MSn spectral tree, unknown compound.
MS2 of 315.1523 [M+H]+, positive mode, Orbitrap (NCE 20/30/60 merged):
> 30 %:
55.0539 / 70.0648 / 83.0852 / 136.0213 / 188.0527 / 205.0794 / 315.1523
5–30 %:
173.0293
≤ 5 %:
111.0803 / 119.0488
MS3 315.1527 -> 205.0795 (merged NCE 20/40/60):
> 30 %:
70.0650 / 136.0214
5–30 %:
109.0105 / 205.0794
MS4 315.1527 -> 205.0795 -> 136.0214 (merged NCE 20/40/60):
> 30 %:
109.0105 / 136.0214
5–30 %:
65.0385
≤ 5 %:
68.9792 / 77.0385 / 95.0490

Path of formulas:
C18H23N2OS+ -(C7H10O)-> C11H13N2S+ -(C4H7N)-> C7H6NS+
formula: C18H22N2OS
smiles: C1(c2nc3ccccc3s2)CCCN1C(=O)C1CCCCC1
